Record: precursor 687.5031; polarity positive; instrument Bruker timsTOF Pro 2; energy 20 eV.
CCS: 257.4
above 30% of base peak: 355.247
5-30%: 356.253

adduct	[2M+Na]+
formula	C19H32N4O
rdbe	6
